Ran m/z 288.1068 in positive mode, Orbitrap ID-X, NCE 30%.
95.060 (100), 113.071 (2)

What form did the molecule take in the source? [M+H]+
Theoretical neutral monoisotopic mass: 287.0994
Formula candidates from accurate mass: C11H12F3N5O (+0.4 ppm), C13H18FNO3S (+1.3 ppm), C9H17N7S2 (+2.9 ppm), C8H22ClN5S2 (-3.5 ppm); 14 CHNOPSFCl formulas within 5 ppm
Provide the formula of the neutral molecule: C11H12F3N5O
Fragment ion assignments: 95.060 C5H7N2+
The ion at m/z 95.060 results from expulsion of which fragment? C6H6F3N3O
Deduced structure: Cn1ccc(CNC(=O)c2cc(C(F)(F)F)n(C)n2)n1
Which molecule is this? 1-methyl-N-[(1-methyl-1H-pyrazol-3-yl)methyl]-5-(trifluoromethyl)-1H-pyrazole-3-carboxamide
